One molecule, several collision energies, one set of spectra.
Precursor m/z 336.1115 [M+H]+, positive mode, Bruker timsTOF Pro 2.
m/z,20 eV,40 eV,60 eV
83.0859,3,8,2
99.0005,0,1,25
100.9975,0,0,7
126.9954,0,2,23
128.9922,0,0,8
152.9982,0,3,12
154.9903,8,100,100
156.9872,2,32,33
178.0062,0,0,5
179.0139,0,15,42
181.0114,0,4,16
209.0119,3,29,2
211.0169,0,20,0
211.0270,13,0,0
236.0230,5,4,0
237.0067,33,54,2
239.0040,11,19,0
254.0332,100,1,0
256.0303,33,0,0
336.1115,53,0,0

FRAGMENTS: 254.0332 C10H9ClN3O3+; 237.0067 C10H6ClN2O3+; 211.0270 C9H8ClN2O2+; 209.0119 C9H6ClN2O2+; 126.9954 C6H4ClO+; 99.0005 C5H4Cl+
FORMULA: C16H18ClN3O3
NAME: 2-[5-(3-chloro-4-hydroxyphenyl)-1,2,4-oxadiazol-3-yl]-N-cyclohexylacetamide
SMILES: O=C(Cc1noc(-c2ccc(O)c(Cl)c2)n1)NC1CCCCC1
